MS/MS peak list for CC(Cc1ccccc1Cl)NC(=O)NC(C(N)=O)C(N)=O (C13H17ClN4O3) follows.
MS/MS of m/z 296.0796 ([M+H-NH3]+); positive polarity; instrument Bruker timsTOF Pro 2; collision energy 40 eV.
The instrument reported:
         m/z        Abund        label
      73.039           98     C2H5N2O+
      89.038          116        C7H5+
     125.015          999      C7H6Cl+
     189.049           37
Collision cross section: 159.6
